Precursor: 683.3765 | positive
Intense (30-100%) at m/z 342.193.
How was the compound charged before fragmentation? [2M+H]+
Write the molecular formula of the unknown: C18H23N5O2
Instrument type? Bruker timsTOF Pro 2
Energy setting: 20 eV
CCS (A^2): 295.9
